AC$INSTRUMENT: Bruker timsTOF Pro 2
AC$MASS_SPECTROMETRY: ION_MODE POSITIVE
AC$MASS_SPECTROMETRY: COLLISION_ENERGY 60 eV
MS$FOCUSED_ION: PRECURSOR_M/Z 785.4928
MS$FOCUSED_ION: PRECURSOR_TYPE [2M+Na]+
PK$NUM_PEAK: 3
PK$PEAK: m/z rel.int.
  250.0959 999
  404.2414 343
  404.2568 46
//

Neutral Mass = 381.2529
Formula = C22H31N5O
Smiles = O=C(NCc1nccn1CCc1ccccc1)N1CCC(CN2CCCC2)C1
Name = N-{[1-(2-phenylethyl)-1H-imidazol-2-yl]methyl}-3-[(pyrrolidin-1-yl)methyl]pyrrolidine-1-carboxamide
